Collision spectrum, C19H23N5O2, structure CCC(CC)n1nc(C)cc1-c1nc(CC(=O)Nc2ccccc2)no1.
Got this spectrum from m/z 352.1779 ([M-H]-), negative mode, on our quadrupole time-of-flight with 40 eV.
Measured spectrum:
81.046 35, 117.045 20, 158.036 22, 174.067 55, 200.047 999, 219.126 98, 237.102 23, 238.109 44, 239.094 67, 282.100 47,
352.179 68
Ion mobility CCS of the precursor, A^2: 193.4
